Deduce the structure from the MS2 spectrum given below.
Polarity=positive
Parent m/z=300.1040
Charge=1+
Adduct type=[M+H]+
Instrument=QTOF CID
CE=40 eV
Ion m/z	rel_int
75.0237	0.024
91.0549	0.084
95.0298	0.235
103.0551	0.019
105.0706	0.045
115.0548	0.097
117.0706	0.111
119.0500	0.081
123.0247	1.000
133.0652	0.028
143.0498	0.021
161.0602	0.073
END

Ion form [M+H]+; neutral M computed as 300.1040 - 1.0073 = 299.0967.
Accurate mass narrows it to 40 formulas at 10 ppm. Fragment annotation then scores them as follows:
C14H15F2NO4 -0.6 ppm, 100%
C17H14FNO3 +3.2 ppm, 100%
C7H12F3N7O3 +4.5 ppm, 100%
Explained-intensity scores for C17H14FNO3 and C14H15F2NO4 are indistinguishable; the molecular formula is C17H14FNO3 (+3.2 ppm, RDBE 11).
Annotated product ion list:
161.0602 C10H9O2+, loss of C7H6FNO
123.0247 C7H4FO+, loss of C10H11NO2
115.0548 C9H7+, loss of C8H8FNO3
95.0298 C6H4F+, loss of C11H11NO3
Q: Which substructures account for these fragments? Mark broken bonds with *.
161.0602 *CCc1c(C*)cccc1C(=O)O
123.0247 *C(=O)c1ccc(F)cc1
95.0298 *c1ccc(F)cc1
Best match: O=C(O)c1cccc2c1CCN(C(=O)c1ccc(F)cc1)C2 [C17H14FNO3]
